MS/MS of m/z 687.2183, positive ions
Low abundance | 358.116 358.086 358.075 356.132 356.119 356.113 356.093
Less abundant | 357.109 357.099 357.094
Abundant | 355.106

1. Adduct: [2M+Na]+
2. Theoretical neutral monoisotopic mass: 332.1152
3. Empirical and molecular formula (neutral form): C15H17ClN6O
4. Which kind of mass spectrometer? Bruker timsTOF Pro 2
5. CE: stepped 20/40/60 eV
